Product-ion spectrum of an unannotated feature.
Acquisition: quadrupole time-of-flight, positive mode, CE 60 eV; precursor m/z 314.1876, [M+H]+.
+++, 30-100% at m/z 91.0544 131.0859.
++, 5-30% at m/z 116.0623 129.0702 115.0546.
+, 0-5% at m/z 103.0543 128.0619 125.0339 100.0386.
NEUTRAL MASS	313.1790
PRECURSOR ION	C18H24N3O2+
FORMULA	C18H23N3O2
GROUPS	amide, benzene ring
SMILES	o1c(CCC(=O)NC2CCCc3ccccc32)nnc1C(C)C
